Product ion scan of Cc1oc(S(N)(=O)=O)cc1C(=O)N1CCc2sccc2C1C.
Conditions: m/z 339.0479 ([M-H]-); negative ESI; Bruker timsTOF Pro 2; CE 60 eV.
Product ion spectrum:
# +++ (above 30% of base peak)
77.965
# ++ (5-30%)
158.064 109.029 79.982
# + (below 5%)
215.043 136.023 81.033
